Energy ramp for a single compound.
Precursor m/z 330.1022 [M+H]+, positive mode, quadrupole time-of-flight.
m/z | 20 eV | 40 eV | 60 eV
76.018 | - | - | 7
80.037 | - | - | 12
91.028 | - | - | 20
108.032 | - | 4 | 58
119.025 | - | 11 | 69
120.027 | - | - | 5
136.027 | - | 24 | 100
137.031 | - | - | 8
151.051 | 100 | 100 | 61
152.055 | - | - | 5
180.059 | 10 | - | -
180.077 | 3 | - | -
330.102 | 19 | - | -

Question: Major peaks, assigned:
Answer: 151.051 C7H7N2O2+, 119.025 C6H3N2O+, 91.028 C5H3N2+, 80.037 C4H4N2+
Question: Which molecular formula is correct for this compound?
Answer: C15H15N5O2S
Question: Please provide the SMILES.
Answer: C1NCCc2c1sc(NC(=O)Nc1ccc(OC)nc1)c2C#N
